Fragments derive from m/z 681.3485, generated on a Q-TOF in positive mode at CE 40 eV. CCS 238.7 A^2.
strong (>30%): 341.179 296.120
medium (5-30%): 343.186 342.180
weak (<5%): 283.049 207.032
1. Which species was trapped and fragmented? [2M+H]+
2. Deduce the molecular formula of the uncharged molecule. C19H21FN4O
